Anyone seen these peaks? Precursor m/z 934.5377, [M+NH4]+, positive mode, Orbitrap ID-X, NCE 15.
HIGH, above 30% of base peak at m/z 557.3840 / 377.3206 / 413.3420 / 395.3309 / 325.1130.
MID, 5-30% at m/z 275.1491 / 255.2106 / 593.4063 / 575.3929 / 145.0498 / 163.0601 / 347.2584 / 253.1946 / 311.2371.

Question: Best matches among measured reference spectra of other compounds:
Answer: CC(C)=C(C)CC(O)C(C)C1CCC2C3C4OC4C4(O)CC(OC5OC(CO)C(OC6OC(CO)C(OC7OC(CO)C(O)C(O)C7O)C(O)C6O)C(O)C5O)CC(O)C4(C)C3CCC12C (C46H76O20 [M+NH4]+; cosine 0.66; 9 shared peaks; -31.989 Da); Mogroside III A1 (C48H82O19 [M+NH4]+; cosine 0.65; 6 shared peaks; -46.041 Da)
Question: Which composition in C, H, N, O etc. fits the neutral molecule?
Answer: C46H76O18
Question: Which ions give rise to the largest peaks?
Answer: 557.3840 C34H53O6+; 325.1130 C12H21O10+; 275.1491 C13H23O6+
Question: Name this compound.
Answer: challenge-130
Question: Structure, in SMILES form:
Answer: C1(O)C(OC2CC3=CCC4C5CCC(C(C)C(CC(C)=C(C)C)OC6OC(CO)C(O)C(O)C6O)C5(C)CCC4C3(C)C(O)C2)OC(COC2OC(CO)C(O)C(O)C2O)C(O)C1O
